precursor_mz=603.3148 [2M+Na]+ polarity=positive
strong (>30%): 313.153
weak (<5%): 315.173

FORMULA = C16H22N2O3
FRAGMENTS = 313.153 C16H22N2NaO3+
RDBE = 7
INSTRUMENT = Bruker timsTOF Pro 2
COLLISION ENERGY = 20 eV
CCS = 235.4
